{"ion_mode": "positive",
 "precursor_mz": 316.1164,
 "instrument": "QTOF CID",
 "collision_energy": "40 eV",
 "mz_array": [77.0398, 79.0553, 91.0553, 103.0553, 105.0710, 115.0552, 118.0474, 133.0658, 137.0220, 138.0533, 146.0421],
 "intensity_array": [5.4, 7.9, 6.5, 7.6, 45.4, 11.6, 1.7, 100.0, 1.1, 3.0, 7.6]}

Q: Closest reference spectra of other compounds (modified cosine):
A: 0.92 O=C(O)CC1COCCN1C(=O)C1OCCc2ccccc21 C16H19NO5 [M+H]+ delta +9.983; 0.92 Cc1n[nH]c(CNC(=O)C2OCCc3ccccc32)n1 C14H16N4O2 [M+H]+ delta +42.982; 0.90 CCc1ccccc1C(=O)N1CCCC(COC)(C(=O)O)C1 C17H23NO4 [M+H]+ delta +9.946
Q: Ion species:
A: [M+H]+
Q: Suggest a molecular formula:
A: C15H16F3NO3
Q: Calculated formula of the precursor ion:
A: C15H17F3NO3+
Q: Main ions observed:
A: 138.0533 C5H7F3N+
Q: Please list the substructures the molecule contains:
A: carboxylic acid, amide, benzene ring, pyrrolidine, trifluoromethyl
Q: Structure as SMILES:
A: CCc1ccccc1C(=O)N1CCC(C(=O)O)(C(F)(F)F)C1
Q: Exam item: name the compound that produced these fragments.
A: 1-(2-ethylbenzoyl)-3-(trifluoromethyl)pyrrolidine-3-carboxylic acid
